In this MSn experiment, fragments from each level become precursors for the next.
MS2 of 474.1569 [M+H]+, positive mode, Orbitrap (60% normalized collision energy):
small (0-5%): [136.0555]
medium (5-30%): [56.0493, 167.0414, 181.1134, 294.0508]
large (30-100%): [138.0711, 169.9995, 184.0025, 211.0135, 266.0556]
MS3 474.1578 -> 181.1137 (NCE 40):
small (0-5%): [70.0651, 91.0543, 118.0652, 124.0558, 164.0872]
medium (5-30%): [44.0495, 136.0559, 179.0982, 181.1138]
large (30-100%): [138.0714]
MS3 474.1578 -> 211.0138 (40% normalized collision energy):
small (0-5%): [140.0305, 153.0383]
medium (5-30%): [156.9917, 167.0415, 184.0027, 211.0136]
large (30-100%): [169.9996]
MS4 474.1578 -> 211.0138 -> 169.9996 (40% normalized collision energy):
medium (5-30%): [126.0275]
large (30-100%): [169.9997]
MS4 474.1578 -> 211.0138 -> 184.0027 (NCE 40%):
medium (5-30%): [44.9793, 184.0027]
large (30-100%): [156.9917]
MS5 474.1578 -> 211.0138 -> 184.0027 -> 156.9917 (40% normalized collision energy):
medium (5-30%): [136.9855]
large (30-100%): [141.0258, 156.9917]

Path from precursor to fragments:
C23H23F3N5OS+ -(C13H9F2N3OS)-> C10H14FN2+
Formula: C23H22F3N5OS
Smiles: CCc1nc2sc(C(c3ccc(F)c(F)c3)N3CCN(c4ccc(F)cc4)CC3)c(O)n2n1
